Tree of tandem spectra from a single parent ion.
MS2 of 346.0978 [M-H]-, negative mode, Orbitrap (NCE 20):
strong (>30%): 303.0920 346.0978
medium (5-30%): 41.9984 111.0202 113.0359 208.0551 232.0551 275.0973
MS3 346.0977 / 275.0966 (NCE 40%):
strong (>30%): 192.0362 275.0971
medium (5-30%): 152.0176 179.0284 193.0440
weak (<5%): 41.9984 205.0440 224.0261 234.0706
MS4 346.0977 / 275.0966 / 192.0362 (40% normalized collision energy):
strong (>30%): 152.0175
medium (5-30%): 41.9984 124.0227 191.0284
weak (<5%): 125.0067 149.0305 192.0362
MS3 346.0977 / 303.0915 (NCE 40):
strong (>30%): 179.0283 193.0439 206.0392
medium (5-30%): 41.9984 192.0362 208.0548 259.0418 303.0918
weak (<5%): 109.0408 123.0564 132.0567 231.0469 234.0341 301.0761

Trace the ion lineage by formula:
C15H16N5O3S-, minus C2HNO2 gives C13H15N4OS-, minus C4H7N2 gives C9H8N2OS-
C15H16N5O3S-, minus CHNO gives C14H15N4O2S-
FORMULA: C15H17N5O3S
SMILES: Cc1sc2nc(CN3CCN4C(=O)NC(=O)C4C3)[nH]c(=O)c2c1C
